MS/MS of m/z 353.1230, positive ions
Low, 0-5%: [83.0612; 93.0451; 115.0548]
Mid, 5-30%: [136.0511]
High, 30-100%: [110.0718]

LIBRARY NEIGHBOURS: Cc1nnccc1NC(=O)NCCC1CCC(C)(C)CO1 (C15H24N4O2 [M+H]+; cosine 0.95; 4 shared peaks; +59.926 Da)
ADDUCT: [M+H]+
CANDIDATE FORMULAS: C10H21Cl2F3N6 (+0.1 ppm), C18H19ClF2N2O (+0.9 ppm), C16H15F3N4O2 (+2.9 ppm), C15H17FN4O5 (-7.3 ppm); 96 CHNOPSFCl formulas within 10 ppm
FORMULA: C16H15F3N4O2
FRAGMENTS: 136.0511 C6H6N3O+, 110.0718 C5H8N3+
SMILES: Cc1nnccc1NC(=O)NC1(c2cccc(OC(F)(F)F)c2)CC1
INSTRUMENT: Bruker timsTOF Pro 2
COLLISION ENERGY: 60 eV
CCS: 174.7
